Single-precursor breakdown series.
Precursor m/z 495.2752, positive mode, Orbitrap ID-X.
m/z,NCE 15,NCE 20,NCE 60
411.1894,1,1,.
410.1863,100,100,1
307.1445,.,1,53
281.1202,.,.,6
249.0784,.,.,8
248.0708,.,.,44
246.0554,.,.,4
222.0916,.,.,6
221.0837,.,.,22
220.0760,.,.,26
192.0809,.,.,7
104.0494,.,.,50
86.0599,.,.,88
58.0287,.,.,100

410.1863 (C26H24N3O2+) is most intense at low collision energy but is overtaken by 58.0287 (C2H4NO+) at high collision energy.
{"adduct": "[M+H]+", "fragments": "410.1863 C26H24N3O2+; 248.0708 C16H10NO2+; 220.0760 C15H10NO+; 104.0494 C7H6N+; 86.0599 C4H8NO+; 58.0287 C2H4NO+", "formula": "C31H34N4O2", "smiles": "CCN(C)C(=O)c1ccc2c(C(=Nc3ccc(CN4CCCCC4)cc3)c3ccccc3)c(O)[nH]c2c1"}
